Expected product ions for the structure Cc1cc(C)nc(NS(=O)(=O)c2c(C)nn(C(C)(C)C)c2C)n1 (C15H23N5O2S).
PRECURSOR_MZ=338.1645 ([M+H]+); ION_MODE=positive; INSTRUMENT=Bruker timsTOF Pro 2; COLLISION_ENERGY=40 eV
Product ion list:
over 30%: m/z 97.0764	186.0336	159.0227	124.0873
5 to 30%: m/z 95.0606	122.0716
up to 5%: m/z 282.1015	188.0291
CCS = 184.1
